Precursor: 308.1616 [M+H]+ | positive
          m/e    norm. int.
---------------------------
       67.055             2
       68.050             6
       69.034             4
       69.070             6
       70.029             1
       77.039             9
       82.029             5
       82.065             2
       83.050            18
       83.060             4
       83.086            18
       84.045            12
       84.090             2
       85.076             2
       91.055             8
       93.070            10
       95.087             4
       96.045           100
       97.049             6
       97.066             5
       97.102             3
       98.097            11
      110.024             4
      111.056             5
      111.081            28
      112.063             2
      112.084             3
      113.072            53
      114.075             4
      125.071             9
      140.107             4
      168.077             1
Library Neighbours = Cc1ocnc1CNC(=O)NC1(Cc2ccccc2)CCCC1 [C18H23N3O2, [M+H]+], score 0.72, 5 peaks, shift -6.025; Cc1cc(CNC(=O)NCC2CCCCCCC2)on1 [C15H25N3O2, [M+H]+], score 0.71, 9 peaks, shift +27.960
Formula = C15H21N3O4
Fragments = 113.072 C5H9N2O+; 111.081 C7H11O+; 96.045 C5H6NO+
Rdbe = 7
Groups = imide; pyrimidine
Smiles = CC(C)C1(C)CC(=O)N(Cc2cc(=O)n(C)c(=O)n2C)C1=O
Instrument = Bruker timsTOF Pro 2
Collision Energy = 60 eV
Ccs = 172.0
